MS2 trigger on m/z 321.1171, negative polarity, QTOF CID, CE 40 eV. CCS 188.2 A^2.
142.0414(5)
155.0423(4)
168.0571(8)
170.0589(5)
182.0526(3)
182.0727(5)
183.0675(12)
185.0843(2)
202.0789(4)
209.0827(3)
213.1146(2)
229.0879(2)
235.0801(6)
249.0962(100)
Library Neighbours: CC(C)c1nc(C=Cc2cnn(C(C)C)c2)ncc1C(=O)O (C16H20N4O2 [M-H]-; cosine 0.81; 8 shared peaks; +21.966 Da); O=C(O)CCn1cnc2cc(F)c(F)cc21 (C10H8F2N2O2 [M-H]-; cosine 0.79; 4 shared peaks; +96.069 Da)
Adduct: [M-H]-
Neutral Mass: 322.1241
Formula: C15H16F2N4O2
Fragments: 249.0962 C12H11F2N4-, 235.0801 C11H9F2N4-, 183.0675 C10H7N4-, 155.0423 C7H5F2N2-
Smiles: CC(C)c1nc(C=Cc2cnn(CC(F)F)c2)ncc1C(=O)O
Name: 2-{2-[1-(2,2-difluoroethyl)-1H-pyrazol-4-yl]ethenyl}-4-(propan-2-yl)pyrimidine-5-carboxylic acid
